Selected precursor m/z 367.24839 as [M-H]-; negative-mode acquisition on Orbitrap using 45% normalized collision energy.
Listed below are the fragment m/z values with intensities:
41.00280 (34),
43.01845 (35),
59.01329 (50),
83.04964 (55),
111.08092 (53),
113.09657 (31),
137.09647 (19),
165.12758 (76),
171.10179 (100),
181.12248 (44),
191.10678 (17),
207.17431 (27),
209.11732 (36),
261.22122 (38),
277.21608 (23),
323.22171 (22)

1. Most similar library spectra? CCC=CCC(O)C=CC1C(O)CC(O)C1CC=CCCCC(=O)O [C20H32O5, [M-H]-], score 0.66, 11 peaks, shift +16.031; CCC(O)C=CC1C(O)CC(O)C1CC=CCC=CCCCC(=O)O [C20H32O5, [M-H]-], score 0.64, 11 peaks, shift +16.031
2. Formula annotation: C21H36O5
3. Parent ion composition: C21H35O5-
4. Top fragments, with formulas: 171.10179 C9H15O3-, 165.12758 C11H17O-, 111.08092 C7H11O-, 83.04964 C5H7O-, 59.01329 C2H3O2-
5. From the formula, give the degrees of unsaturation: 4
6. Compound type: Lipids and lipid-like molecules > Fatty Acyls > Eicosanoids
7. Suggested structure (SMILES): C(=CC1C(O)CC(O)C1CC=CCCCC(=O)O)C(C)(O)CCCCC
8. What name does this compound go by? Carboprost
